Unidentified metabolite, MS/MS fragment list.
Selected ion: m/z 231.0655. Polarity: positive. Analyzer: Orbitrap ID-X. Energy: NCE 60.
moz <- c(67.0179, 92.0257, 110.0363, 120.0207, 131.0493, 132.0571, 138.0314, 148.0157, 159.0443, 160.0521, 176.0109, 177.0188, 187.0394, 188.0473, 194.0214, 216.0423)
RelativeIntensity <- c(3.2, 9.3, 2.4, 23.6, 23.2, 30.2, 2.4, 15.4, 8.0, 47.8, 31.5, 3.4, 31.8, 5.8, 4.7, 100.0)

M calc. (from [M+H]+): 231.0655 - 1.0073 = 230.0582 Da
9 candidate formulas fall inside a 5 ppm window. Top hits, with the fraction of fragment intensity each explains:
C5H12ClFN4O3 +0.1 ppm, 57%
C13H10O4 +1.4 ppm, 99%
C6H10N6O2S -1.6 ppm, 36%
C6H16ClN2O3P -2.1 ppm, 23%
C11H12F2OS +2.3 ppm, 65%
The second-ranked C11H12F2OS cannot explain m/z 159.0443, whereas C13H10O4 assigns it as C10H7O2+.
Assigned: C13H10O4; ppm error +1.4; rings + double bonds 9.
Top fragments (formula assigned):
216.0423 C12H8O4+, loss of a methyl radical (CH3)
188.0473 C11H8O3+, loss of C2H3O
187.0394 C11H7O3+, loss of C2H4O
159.0443 C10H7O2+, loss of C3H4O2
Likely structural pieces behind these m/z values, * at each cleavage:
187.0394 *c1cc(=O)c2c(*)c3ccoc3cc2o1
Everything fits Visnagin, C13H10O4, SMILES COc1c2ccoc2cc2oc(C)cc(=O)c12.
Biosynthesis-based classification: Polyketides / Chromanes / Chromones
Genus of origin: Ammi
